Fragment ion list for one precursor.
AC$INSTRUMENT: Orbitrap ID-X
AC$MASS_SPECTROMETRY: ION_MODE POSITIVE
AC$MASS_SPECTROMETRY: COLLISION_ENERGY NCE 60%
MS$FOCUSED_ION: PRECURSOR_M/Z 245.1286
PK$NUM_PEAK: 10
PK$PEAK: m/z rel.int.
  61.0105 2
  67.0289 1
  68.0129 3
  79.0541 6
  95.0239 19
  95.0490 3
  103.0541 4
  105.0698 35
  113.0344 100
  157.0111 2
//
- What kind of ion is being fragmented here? [M+H]+
- What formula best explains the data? C14H16N2O2
- Which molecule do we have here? Etomidate
- Structural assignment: CCOC(=O)c1cncn1C(C)c1ccccc1
